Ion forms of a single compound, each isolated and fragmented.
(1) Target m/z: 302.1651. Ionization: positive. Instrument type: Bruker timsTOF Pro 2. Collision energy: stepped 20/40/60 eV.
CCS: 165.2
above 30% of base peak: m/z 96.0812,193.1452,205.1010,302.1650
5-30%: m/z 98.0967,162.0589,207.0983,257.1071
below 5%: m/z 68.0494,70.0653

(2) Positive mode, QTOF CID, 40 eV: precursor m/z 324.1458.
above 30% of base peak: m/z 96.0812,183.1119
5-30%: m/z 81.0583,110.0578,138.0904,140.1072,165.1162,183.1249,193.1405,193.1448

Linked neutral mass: 301.1578 from 302.1651 as [M+H]+; 301.1566 from 324.1458 as [M+Na]+
formula: C12H23N5O2S
fragments: from the [M+H]+ precursor, 257.1071 C10H17N4O2S+; 205.1010 C8H17N2O2S+; 193.1452 C10H17N4+; 98.0967 C6H12N+; 96.0812 C6H10N+
smiles: CCn1ncnc1CN1CCCC(S(=O)(=O)N(C)C)C1
